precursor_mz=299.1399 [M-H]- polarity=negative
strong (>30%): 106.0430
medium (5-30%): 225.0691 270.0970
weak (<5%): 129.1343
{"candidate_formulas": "C17H20N2O3 (-0.7 ppm), C10H25N2O6P (+7.2 ppm), C13H24N4S2 (+9.8 ppm); 32 CHNOPSFCl formulas within 10 ppm", "formula": "C17H20N2O3", "fragments": "225.0691 C13H9N2O2-, 106.0430 C7H6O-", "smiles": "CCOc1cc(C(=O)Nc2ccc(=O)n(CC)c2)ccc1C", "instrument": "Bruker timsTOF Pro 2", "collision_energy": "40 eV", "ccs": "197.6"}
